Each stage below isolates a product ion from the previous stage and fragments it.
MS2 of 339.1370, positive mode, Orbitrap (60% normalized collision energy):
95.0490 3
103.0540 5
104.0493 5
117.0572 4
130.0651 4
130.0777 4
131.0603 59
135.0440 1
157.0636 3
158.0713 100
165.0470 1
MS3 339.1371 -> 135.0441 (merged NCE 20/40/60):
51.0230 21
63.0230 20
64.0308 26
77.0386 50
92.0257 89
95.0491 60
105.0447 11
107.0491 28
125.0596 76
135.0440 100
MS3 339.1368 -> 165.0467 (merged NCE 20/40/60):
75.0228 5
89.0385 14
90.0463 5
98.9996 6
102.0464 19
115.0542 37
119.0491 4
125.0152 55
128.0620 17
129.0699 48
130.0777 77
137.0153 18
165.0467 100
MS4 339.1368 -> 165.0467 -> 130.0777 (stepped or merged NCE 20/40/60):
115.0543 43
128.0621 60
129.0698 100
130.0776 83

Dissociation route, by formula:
C19H20ClN4+ -(C9H10N4)-> C10H10Cl+ -(Cl)-> C10H10+
Question: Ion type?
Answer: [M+H]+
Question: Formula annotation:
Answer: C19H19ClN4
Question: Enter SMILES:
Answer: Clc1cccc(C2(CNC(c3ccccc3)c3ncn[nH]3)CC2)c1
